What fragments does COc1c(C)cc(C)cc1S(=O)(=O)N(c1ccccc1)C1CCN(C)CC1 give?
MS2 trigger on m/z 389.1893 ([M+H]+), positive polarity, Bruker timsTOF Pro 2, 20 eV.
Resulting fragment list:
strong (>30%): 389.1901 98.0970
medium (5-30%): 190.1470 97.0893
CCS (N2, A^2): 187.8
